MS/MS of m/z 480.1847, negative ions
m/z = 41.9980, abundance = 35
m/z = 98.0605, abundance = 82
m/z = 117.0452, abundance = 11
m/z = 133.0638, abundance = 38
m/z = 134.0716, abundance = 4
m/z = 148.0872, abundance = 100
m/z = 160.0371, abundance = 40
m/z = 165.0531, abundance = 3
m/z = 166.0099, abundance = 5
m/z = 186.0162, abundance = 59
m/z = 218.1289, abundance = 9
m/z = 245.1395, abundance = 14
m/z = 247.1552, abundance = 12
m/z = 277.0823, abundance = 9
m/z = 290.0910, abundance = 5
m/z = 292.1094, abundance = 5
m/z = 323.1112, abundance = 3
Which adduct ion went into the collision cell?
[M+HCOO]-
Best-fit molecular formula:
C21H24F3N5O2
Proposed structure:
Cn1c(CNC(=O)C2CCC2)nc2c1CN(C(=O)Nc1ccc(C(F)(F)F)cc1)CC2
Which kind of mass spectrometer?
Orbitrap ID-X
Which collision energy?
60% (normalized)
